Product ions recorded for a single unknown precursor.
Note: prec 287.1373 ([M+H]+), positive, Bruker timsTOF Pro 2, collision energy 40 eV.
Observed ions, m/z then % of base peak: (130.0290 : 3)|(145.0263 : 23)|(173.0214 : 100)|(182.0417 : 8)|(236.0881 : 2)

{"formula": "C14H17F3N2O", "smiles": "CNC1CCN(C(=O)c2ccccc2C(F)(F)F)CC1"}
